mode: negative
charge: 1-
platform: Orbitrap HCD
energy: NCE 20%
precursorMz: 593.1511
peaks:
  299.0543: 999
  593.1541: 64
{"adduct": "[M-H]-", "neutral_mass": "594.1585", "formula": "C27H30O15", "class": "Coumarins and derivatives / Coumarin glycosides", "np_class": "Shikimates and Phenylpropanoids > Coumarins > Simple coumarins", "smiles": "C1(O)(CO)COC(OCC2OC(Oc3cc(OC)cc4oc(=O)cc(-c5ccc(O)c(O)c5)c34)C(O)C(O)C2O)C1O", "main_genus": "Hintonia"}
